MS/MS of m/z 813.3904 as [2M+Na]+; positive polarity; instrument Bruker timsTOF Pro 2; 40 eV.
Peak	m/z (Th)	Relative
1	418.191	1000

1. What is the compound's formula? C23H26FN3O2
